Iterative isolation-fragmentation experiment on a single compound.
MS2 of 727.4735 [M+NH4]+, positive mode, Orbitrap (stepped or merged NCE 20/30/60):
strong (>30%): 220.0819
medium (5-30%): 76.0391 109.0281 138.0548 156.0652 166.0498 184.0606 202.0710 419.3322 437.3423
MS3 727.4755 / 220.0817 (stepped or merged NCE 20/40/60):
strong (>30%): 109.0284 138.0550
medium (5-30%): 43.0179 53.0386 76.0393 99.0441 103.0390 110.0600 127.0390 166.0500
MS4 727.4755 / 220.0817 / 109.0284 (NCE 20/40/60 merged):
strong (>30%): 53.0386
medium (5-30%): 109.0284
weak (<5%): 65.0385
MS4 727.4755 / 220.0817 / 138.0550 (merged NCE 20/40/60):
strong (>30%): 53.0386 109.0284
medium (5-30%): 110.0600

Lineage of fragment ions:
C38H67N2O11+, minus C30H53NO5 gives C8H14NO6+, minus C2H9NO4 gives C6H5O2+
C38H67N2O11+, minus C30H53NO5 gives C8H14NO6+, minus CH6O4 gives C7H8NO2+
Q: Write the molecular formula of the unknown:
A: C38H63NO11
Q: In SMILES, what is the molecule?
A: CC(O)(CC(=O)NCC(=O)O)CC(=O)OC1C(O)CC2(C)C3=C(CCC2C1(C)C)C1(C)CCC(C(CO)CCC(O)C(C)(C)O)C1(C)C(O)C3
Q: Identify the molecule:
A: Fasciculic acid C
